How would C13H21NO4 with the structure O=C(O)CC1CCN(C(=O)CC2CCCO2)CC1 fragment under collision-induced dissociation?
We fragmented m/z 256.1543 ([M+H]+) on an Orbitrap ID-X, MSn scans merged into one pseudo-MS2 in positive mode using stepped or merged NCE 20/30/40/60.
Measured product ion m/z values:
55.0541 5 C4H7+
67.0540 4 C5H7+
71.0489 18 C4H7O+
81.0696 10 C6H9+
82.0649 63 C5H8N+
83.0490 10 C5H7O+
85.0645 10 C5H9O+
126.0912 15 C7H12NO+
144.1017 100 C7H14NO2+
170.0811 5 C8H12NO3+
238.1438 6 C13H20NO3+
256.1543 68 C13H22NO4+
